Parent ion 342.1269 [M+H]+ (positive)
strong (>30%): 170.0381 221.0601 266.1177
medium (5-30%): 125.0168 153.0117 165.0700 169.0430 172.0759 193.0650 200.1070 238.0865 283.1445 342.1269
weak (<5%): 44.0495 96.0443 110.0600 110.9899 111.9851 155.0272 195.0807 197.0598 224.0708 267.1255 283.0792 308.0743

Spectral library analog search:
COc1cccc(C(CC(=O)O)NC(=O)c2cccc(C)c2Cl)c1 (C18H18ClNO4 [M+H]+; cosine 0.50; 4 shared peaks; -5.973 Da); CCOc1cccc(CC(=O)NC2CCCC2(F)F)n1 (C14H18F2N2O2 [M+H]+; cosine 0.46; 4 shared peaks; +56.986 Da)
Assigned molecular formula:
C18H19N3O2S
Note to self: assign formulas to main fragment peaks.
283.1445 C17H19N2O2+, 266.1177 C17H16NO2+, 221.0601 C15H9O2+, 170.0381 C6H8N3OS+, 153.0117 C6H5N2OS+
Inferred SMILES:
CCOc1ccc2ccccc2c1C1NC(=S)NC(C)=C1C(N)=O
Instrument:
Orbitrap ID-X
Energy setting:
NCE 15/20/60 merged
